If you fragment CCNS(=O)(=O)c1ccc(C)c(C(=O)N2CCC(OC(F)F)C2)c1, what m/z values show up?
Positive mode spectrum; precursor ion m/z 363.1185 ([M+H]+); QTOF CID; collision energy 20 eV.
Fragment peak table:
30-100%: 226.0539, 363.1186 [C15H21F2N2O4S+]. 5-30%: 295.1110 [C14H19N2O3S+], 228.0510, 201.0022.
Collision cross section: 184.1
